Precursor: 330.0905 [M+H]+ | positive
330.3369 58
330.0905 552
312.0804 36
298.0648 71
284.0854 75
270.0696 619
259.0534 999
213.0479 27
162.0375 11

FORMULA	C16H15N3O3S
FRAGMENTS	312.0804 C16H14N3O2S+, 298.0648 C15H12N3O2S+, 284.0854 C15H14N3OS+, 270.0696 C14H12N3OS+
GROUPS	ester, amide, methoxy, benzene ring, indole, thiazole
SMILES	COC(=O)CNC(=O)c1csc(-c2cc3ccccc3n2C)n1
INSTRUMENT	Orbitrap ID-X
COLLISION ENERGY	20% (normalized)
